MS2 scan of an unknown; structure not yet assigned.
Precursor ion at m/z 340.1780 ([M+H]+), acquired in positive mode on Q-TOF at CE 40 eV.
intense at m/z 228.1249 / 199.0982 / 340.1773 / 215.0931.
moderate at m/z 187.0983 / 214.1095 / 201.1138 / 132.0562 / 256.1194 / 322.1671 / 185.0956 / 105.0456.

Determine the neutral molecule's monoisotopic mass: 339.1695. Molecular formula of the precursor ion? C18H22N5O2+. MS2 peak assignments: 228.1249 C12H14N5+, 214.1095 C11H12N5+, 132.0562 C7H6N3+. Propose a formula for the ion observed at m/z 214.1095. C11H12N5+. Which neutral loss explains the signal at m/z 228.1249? C6H8O2. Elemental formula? C18H21N5O2. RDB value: 11. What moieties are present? alcohol; pyridine; pyrazole. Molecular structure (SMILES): Cc1cc(C)n(-c2ccc(-c3noc(CC4(O)CCCC4)n3)cn2)n1.
